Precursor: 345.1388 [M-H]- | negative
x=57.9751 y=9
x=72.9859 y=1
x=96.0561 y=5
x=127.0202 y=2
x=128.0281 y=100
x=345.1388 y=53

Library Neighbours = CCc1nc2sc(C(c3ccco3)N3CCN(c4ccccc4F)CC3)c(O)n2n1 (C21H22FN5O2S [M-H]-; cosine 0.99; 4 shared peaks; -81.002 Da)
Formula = C17H22N4O2S
Rdbe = 9
Smiles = CCc1nc2sc(C(c3ccco3)N3CCCC(C)C3)c(O)n2n1
Instrument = Orbitrap ID-X
Collision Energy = merged NCE 20/30/60
